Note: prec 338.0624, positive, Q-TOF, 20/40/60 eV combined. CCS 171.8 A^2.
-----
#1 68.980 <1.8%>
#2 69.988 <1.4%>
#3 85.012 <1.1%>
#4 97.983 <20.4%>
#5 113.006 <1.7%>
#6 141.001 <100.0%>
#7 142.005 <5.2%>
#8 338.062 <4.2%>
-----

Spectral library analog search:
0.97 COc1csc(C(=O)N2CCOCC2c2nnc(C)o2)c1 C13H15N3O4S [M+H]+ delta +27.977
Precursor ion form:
[M+H]+
Chemical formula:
C16H16ClNO3S
Suggested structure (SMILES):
C1CCc2c(Cl)ccc(OC)c2N1C(=O)c1cc(OC)cs1
